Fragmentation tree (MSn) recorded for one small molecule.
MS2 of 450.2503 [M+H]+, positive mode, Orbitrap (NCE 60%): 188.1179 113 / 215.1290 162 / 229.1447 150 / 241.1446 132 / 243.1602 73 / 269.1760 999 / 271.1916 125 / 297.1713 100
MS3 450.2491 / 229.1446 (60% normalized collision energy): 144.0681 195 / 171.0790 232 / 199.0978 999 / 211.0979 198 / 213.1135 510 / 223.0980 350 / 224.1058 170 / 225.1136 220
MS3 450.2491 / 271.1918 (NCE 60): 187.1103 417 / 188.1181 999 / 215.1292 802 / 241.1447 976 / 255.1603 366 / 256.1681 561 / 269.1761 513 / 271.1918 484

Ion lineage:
C25H32N5O3+, minus C12H15NO3 gives C13H17N4+
C25H32N5O3+, minus C9H9NO3 gives C16H23N4+
1. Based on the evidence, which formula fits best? C25H31N5O3
2. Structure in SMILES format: c1(CC)nc2cc(N3CCCC(C(=O)Nc4ccc(OC)cc4OC)C3)cnc2nc1CC
3. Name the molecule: 1-{2,3-DIETHYLPYRIDO[2,3-B]PYRAZIN-7-YL}-N-(2,4-DIMETHOXYPHENYL)PIPERIDINE-3-CARBOXAMIDE
